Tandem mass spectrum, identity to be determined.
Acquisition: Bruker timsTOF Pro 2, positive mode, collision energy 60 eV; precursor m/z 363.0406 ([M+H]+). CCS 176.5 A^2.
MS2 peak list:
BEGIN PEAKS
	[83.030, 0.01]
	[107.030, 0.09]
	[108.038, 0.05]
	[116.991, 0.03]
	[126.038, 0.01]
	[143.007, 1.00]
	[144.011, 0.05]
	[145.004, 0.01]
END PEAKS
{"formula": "C14H16ClFN2O2S2", "groups": "sulfonamide; benzene ring; thiazole; aryl fluoride; aryl chloride", "smiles": "Cc1cnc(CCN(C)S(=O)(=O)Cc2cc(Cl)ccc2F)s1"}
